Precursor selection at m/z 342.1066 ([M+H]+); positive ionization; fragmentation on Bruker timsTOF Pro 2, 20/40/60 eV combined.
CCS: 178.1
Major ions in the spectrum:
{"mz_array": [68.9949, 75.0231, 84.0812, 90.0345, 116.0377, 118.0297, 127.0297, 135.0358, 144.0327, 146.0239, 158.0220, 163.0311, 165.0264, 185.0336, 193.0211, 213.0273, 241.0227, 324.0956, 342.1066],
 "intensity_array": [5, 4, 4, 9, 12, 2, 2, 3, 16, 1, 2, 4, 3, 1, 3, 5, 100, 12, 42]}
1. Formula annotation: C15H14F3N3O3
2. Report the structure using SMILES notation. O=C(c1ccc(-c2noc(C(F)(F)F)n2)cc1)N1CCCC(O)C1
